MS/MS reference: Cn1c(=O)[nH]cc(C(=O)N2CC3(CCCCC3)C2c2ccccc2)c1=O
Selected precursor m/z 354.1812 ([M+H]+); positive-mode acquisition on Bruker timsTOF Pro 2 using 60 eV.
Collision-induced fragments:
153.0299 (100), 129.0695 (2), 128.0621 (2), 117.0704 (5), 115.0546 (2), 96.0082 (18), 91.0546 (5), 68.9973 (48)
